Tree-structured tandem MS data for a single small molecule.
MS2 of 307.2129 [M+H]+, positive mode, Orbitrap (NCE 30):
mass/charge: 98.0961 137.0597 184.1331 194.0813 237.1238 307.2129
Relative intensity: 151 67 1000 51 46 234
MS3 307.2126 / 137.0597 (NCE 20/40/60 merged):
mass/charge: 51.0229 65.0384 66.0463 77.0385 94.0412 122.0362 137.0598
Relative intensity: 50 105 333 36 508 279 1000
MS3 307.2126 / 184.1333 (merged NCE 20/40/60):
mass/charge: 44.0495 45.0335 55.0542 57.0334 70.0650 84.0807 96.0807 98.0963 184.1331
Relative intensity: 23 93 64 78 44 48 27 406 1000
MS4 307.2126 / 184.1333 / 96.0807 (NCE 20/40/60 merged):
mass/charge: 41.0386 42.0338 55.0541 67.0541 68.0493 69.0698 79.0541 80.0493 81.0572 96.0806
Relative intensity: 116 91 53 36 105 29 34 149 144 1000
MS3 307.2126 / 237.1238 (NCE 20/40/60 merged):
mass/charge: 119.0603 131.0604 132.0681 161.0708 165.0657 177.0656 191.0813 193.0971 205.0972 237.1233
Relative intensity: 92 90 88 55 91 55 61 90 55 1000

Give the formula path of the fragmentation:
C16H27N4O2+, minus C8H18N4 gives C8H9O2+
C16H27N4O2+, minus C6H9N3 gives C10H18NO2+, minus C4H8O2 gives C6H10N+
FORMULA	C16H26N4O2
SMILES	Cc1cnc(N(C)C2CCCN(CC3COCCO3)C2)nc1
